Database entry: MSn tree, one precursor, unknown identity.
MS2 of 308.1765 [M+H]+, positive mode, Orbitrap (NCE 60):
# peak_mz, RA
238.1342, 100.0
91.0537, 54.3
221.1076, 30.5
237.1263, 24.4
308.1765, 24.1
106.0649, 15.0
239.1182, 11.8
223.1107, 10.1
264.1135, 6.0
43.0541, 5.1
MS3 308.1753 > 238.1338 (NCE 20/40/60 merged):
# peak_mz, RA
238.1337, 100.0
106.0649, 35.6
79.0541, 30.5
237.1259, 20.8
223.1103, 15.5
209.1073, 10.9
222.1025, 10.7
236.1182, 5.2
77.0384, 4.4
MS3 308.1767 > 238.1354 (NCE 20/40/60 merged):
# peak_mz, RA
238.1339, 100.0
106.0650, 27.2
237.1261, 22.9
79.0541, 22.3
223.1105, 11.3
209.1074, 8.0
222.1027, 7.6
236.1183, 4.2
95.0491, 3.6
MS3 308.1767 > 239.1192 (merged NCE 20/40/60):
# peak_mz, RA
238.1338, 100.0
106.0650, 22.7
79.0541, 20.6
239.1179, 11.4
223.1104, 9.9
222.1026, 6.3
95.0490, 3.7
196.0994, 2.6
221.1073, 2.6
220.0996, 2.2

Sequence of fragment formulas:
C19H22N3O+ -(C4H6O)-> C15H16N3+
Q: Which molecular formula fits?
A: C19H21N3O
Q: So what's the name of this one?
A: N-[2-METHYL-5-(6-METHYL-1H-1,3-BENZODIAZOL-2-YL)PHENYL]BUTANAMIDE
Q: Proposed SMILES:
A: CCCC(=O)Nc1cc(-c2nc3ccc(C)cc3[nH]2)ccc1C
